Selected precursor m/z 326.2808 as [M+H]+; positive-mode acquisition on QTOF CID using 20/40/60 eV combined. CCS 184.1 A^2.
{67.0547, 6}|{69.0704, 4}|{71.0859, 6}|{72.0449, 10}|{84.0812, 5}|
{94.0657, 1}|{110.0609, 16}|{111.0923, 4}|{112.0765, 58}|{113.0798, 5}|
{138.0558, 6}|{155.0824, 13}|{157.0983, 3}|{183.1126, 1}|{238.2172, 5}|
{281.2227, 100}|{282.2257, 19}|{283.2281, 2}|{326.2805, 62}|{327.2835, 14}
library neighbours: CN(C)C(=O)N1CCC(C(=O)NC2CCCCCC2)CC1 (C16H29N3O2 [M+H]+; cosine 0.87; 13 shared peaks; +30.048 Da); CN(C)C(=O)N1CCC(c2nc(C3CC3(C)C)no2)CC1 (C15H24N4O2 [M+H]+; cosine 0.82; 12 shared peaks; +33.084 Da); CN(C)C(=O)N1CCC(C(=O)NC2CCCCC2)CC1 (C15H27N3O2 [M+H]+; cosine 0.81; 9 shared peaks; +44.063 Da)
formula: C18H35N3O2
precursor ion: C18H36N3O2+
fragments: 281.2227 C16H29N2O2+, 112.0765 C6H10NO+, 110.0609 C6H8NO+
smiles: CC(C)CC(NC(=O)C1CCN(C(=O)N(C)C)CC1)C(C)(C)C
